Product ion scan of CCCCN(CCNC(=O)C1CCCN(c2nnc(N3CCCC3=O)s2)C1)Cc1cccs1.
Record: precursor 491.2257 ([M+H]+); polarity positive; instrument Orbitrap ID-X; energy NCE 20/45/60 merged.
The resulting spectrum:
97.0106:100[C5H5S+] 138.0914:4[C8H12NO+] 251.0967:8[C11H15N4OS+] 277.0759:7 279.0915:34 322.1330:9[C14H20N5O2S+] 393.2068:3[C18H29N6O2S+] 491.2251:55[C23H35N6O2S2+]
